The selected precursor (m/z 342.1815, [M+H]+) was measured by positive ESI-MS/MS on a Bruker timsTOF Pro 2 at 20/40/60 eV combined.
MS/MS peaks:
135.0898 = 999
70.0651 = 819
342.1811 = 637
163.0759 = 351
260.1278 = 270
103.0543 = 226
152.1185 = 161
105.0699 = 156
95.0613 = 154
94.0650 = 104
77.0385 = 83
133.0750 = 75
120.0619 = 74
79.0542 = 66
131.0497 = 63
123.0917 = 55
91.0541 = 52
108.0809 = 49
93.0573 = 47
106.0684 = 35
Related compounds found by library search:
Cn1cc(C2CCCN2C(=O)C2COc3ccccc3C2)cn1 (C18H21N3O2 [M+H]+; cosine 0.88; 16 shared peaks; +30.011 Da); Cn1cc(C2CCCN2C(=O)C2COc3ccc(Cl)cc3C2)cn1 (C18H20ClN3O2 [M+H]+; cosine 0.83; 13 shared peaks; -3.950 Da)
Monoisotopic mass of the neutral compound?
341.1739
Molecular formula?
C19H23N3O3
Give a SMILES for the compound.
COc1cccc2c1OCC(C(=O)N1CCCC1c1cnn(C)c1)C2
